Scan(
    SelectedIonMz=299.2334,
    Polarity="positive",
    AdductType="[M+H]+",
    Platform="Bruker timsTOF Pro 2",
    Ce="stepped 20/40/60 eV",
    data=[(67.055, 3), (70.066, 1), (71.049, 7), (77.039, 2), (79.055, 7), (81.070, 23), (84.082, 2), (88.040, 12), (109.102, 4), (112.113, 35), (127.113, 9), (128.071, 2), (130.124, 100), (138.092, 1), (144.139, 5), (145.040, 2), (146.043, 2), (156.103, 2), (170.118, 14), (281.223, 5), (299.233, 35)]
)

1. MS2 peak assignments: 281.223 C16H29N2O2+, 170.118 C9H16NO2+, 130.124 C7H16NO+, 127.113 C8H15O+, 112.113 C7H14N+, 81.070 C6H9+, 79.055 C6H7+, 71.049 C4H7O+
2. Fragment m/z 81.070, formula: C6H9+
3. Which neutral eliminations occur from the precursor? H2O (water) to 281.223
4. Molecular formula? C16H30N2O3
5. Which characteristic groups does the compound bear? alcohol, urea
6. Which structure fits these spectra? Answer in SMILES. CC(CCC1CCCO1)NC(=O)N(C)CC1CCCC1O
